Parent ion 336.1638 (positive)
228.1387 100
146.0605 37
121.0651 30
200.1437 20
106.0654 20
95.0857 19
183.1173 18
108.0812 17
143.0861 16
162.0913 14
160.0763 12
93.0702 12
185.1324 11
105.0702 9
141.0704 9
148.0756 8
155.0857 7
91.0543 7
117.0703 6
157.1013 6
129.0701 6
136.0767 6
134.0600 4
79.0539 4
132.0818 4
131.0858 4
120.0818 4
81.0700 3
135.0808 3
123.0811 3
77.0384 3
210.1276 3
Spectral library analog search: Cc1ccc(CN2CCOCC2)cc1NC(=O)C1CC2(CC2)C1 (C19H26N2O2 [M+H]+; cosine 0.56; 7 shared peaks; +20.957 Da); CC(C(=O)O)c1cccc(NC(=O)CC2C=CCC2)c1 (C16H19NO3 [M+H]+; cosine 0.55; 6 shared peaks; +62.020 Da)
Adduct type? [M+H]+
Which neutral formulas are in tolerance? C14H24F2N3O2P (-2.7 ppm), C18H25NO3S (+3.0 ppm), C11H25F3N3O3P (-6.1 ppm); 34 CHNOPSFCl formulas within 10 ppm
Formula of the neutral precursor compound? C18H25NO3S
Can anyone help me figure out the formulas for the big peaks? 228.1387 C15H18NO+, 200.1437 C14H18N+, 162.0913 C10H12NO+, 146.0605 C9H8NO+, 121.0651 C8H9O+, 108.0812 C7H10N+, 106.0654 C7H8N+, 95.0857 C7H11+
Identify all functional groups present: amide; methoxy; benzene ring
Inferred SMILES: COCCS(=O)Cc1cccc(NC(=O)C2CC3CCC2C3)c1
MS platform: Bruker timsTOF Pro 2
Collision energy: 40 eV
CCS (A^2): 181.0
